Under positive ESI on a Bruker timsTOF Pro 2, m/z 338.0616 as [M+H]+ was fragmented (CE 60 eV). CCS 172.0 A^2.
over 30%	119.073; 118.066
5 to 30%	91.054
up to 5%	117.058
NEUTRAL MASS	337.0539
FRAGMENTS	119.073 C8H9N+, 118.066 C8H8N+, 91.054 C7H7+
FORMULA	C16H16ClNO3S
RDBE	9
SMILES	c1ccc2c(c1)CCN2S(=O)(=O)c1cc(Cl)ccc1OCC
